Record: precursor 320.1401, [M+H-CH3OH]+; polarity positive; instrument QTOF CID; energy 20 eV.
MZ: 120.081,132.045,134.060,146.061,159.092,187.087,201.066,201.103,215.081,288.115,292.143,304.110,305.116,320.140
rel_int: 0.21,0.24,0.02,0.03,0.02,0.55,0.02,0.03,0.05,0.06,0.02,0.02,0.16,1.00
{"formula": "C20H21N3O3", "groups": "amide, methoxy, benzene ring, pyrazole", "smiles": "c1(-c2ccccc2OC)nn(C)cc1C(=O)Nc1cccc(COC)c1", "name": "N-[3-(methoxymethyl)phenyl]-3-(2-methoxyphenyl)-1-methyl-1H-pyrazole-4-carboxamide"}
